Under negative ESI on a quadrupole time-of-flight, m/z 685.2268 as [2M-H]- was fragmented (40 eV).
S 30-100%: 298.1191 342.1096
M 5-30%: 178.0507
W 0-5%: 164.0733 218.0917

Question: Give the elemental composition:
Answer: C17H17N3O5
Question: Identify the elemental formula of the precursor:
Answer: C34H33N6O10-
Question: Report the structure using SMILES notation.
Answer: O=C(O)c1ccc(CNC(=O)C2CC(=O)N(Cc3ccccn3)C2)o1
